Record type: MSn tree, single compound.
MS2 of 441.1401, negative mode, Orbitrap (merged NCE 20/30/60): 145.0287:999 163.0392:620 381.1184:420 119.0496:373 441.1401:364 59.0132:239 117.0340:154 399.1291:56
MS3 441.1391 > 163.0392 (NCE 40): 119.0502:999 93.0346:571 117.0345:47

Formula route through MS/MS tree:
C20H25O11- -(C11H18O8)-> C9H7O3-
- Fragmented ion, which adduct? [M-H]-
- What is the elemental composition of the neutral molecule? C20H26O11
- Which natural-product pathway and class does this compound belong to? Shikimates and Phenylpropanoids / Phenylpropanoids (C6-C3)
- What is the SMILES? CC(=O)OCC(COC(=O)C=Cc1ccc(O)cc1)OC1OC(CO)C(O)C(O)C1O
- Assigned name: Regaloside B
